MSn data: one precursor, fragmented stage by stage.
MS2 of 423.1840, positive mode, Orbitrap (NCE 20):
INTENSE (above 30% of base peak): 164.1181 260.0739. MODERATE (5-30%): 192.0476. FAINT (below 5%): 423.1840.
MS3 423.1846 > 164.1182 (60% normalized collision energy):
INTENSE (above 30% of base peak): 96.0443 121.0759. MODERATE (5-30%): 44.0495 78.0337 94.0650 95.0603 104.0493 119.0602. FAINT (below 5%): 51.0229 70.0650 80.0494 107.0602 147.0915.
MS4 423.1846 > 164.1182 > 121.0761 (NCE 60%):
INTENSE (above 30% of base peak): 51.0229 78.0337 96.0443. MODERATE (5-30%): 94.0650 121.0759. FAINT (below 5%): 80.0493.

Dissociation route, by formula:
C23H27N4O2S+ -(C14H13NO2S)-> C9H14N3+ -(C2H5N)-> C7H9N2+
Adduct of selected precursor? [M+H]+. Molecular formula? C23H26N4O2S. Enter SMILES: O=C(Nc1sc2c(c1CN1CCN(c3ccccn3)CC1)CCCC2)c1ccco1.
